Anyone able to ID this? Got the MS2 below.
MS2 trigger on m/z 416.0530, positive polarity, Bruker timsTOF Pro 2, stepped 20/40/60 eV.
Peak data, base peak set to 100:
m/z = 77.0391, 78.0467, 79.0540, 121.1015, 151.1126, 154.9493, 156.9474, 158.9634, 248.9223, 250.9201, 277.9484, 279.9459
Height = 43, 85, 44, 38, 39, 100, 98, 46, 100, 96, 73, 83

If [M+H]+ is correct, the neutral compound is 416.0530 - 1.0073 = 415.0457 Da.
The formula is C17H22BrNO4S (+1.0 ppm, RDBE 7).
Peak-by-peak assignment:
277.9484 C8H9BrNO3S+, loss of C9H14O
248.9223 C7H6BrO3S+, loss of C10H17NO
154.9493 C6H4Br+, loss of C11H19NO4S
151.1126 C10H15O+, loss of C7H8BrNO3S
79.0540 C6H7+, loss of C11H16BrNO4S
78.0467 C6H6+, loss of C11H17BrNO4S
77.0391 C6H5+, loss of C11H18BrNO4S; phenyl
Substructures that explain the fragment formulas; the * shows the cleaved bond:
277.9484 *CN(*)S(=O)(=O)c1cc(Br)ccc1OC
248.9223 *S(=O)(=O)c1cc(Br)ccc1OC
154.9493 *c1ccc(Br)cc1*
151.1126 *CC1(C(*)C2CC2)CCOCC1
Assigned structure COc1ccc(Br)cc1S(=O)(=O)N1CC2(CCOCC2)C1C1CC1; molecular formula C17H22BrNO4S.
Isomers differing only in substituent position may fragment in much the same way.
